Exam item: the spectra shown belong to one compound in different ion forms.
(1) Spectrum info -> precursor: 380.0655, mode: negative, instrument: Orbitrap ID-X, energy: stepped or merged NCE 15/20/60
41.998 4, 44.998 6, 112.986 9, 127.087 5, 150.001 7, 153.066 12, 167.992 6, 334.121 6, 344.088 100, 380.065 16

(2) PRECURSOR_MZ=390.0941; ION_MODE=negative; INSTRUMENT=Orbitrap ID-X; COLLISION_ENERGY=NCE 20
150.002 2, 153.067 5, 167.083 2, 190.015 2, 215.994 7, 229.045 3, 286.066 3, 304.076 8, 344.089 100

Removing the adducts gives 345.0961 from 380.0655 as [M+Cl]-; 345.0959 from 390.0941 as [M+HCOO]-.
Formula	C14H17F2N3O3S
Fragments	from the [M+Cl]- precursor, 344.088 C14H16F2N3O3S-, 153.066 C7H9N2O2-, 127.087 C6H11N2O-, 112.986 C5H2FS-, 41.998 CNO-
Smiles	CNC(=O)C1CCCN1C(=O)CNC(=O)c1ccsc1C(F)F
